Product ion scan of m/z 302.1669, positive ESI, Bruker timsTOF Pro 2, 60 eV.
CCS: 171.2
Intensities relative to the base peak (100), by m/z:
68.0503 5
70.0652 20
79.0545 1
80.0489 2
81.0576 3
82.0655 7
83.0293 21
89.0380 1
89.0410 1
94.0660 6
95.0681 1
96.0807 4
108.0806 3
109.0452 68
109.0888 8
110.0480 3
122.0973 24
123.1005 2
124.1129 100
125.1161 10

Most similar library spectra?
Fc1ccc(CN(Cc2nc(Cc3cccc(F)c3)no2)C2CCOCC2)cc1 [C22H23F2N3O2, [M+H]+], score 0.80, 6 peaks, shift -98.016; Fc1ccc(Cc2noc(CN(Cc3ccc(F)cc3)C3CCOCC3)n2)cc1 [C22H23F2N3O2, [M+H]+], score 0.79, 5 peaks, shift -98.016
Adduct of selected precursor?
[M+H]+
Elemental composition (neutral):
C17H20FN3O
Which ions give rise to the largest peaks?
124.1129 C8H14N+; 109.0888 C7H11N+; 109.0452 C7H6F+; 82.0655 C5H8N+; 70.0652 C4H8N+
Class-specific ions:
109.0452 = fluorobenzyl; 70.0652 = pyrrolinium (proline/pyrrolidine immonium)
Structure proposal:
C=C(C)CN1CCCC1c1nc(Cc2ccc(F)cc2)no1
